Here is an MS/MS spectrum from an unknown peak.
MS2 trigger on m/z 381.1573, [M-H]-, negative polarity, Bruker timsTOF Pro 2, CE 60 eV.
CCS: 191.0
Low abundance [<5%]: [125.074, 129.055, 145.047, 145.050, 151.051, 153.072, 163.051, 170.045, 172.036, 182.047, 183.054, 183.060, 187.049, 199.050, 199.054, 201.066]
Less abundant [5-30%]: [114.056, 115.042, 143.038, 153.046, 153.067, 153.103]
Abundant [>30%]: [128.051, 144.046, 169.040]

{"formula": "C20H22N4O4", "smiles": "O=C(NCC(=O)N1CCCC1C(=O)NC1CC1)c1cnc2ccccc2c1O"}
